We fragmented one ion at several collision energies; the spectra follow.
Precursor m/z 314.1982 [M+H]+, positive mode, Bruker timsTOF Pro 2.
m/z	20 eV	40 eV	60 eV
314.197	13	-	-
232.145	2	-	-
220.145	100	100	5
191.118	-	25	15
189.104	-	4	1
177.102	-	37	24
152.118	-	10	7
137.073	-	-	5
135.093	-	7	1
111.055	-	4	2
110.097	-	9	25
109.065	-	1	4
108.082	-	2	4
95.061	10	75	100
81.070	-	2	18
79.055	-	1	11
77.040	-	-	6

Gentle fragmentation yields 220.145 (C12H18N3O+) as the main ion, while stronger fragmentation makes 95.061 (C5H7N2+) the main ion.
Question: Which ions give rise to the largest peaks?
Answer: 220.145 C12H18N3O+; 191.118 C11H15N2O+; 177.102 C10H13N2O+; 152.118 C8H14N3+; 110.097 C7H12N+; 95.061 C5H7N2+; 81.070 C6H9+; 79.055 C6H7+
Question: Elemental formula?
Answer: C17H23N5O
Question: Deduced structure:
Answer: Cc1n[nH]cc1CN1CC2CCCC2(c2nnc(C3CC3)o2)C1
